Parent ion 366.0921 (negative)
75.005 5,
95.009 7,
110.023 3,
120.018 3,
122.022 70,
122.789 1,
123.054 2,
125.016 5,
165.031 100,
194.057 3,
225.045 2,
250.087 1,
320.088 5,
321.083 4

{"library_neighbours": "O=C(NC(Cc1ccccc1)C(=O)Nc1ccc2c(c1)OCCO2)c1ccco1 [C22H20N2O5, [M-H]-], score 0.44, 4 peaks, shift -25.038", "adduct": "[M+HCOO]-", "candidate_formulas": "C12H14F3N3O4 (+0.8 ppm), C8H13F2N9OS (+2.2 ppm), C10H19N5O3S2 (+3.0 ppm), C8H21FN3O5PS (+4.8 ppm), C14H21ClFNO2S (-8.3 ppm); 62 CHNOPSFCl formulas within 10 ppm", "formula": "C12H14F3N3O4", "fragments": "165.031 C7H5N2O3-; 122.022 C4H3F3N-; 75.005 C3HF2-", "groups": "amide; methoxy; urea; furan; trifluoromethyl", "smiles": "COC1(C(F)(F)F)CN(C(=O)NCc2ccc(C(N)=O)o2)C1", "name": "N-[(5-carbamoylfuran-2-yl)methyl]-3-methoxy-3-(trifluoromethyl)azetidine-1-carboxamide", "instrument": "Bruker timsTOF Pro 2", "collision_energy": "40 eV", "ccs": "172.4"}
